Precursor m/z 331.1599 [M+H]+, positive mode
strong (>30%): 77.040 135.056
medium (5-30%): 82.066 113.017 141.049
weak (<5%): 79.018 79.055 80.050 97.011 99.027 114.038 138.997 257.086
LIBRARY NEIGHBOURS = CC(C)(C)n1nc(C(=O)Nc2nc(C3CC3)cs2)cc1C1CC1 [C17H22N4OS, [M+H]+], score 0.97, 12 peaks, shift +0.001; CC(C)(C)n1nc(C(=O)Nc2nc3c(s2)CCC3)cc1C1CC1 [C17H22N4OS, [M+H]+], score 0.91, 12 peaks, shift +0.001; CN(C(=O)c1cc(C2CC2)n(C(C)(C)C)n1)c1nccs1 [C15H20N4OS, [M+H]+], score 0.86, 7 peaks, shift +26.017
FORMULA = C17H22N4OS
FRAGMENTS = 141.049 C6H9N2S+; 135.056 C7H7N2O+; 113.017 C4H5N2S+
SMILES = CC(C)(C)n1nc(C2CC2)cc1C(=O)Nc1nc(C2CC2)cs1
INSTRUMENT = Bruker timsTOF Pro 2
COLLISION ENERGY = 60 eV
CCS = 188.3
